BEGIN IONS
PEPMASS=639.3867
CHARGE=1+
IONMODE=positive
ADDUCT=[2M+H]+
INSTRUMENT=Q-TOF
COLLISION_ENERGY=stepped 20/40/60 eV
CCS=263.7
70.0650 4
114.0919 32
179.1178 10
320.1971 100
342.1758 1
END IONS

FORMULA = C17H25N3O3
FRAGMENTS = 320.1971 C17H26N3O3+; 179.1178 C10H15N2O+; 114.0919 C6H12NO+; 70.0650 C4H8N+
SMILES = C(=O)(Nc1ccc(NC(=O)CNCC2CCCO2)cc1)C(C)C
